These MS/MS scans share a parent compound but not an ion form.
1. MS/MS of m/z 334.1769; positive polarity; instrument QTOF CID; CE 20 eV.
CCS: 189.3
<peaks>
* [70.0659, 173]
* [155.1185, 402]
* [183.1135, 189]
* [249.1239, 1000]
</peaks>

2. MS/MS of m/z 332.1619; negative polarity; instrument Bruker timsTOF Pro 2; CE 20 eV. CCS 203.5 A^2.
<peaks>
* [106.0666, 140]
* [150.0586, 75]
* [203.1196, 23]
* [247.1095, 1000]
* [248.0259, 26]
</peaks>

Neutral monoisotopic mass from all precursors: 333.1696 from 334.1769 as [M+H]+, 333.1692 from 332.1619 as [M-H]-.
Question: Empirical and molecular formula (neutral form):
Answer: C17H23N3O4
Question: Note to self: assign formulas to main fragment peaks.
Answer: from the [M+H]+ precursor, 249.1239 C13H17N2O3+, 183.1135 C9H15N2O2+, 155.1185 C8H15N2O+, 70.0659 C4H8N+
Question: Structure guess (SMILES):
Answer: Cc1cc(NC(=O)C2CCCN2C(=O)NC(C)C)ccc1C(=O)O
